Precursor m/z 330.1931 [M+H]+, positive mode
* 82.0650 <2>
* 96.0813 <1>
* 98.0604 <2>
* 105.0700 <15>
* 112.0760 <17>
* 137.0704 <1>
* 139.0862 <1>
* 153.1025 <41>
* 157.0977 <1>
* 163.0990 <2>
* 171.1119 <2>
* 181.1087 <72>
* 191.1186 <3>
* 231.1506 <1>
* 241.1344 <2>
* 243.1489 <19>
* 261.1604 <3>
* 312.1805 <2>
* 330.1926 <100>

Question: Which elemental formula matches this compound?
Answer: C17H23N5O2
Question: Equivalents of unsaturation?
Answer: 9
Question: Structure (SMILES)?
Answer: Cc1cccc(CNC(=O)CN2CCC(O)(Cn3ccnn3)C2)c1
Question: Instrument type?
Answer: Bruker timsTOF Pro 2
Question: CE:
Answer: 20 eV
Question: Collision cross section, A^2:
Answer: 186.3
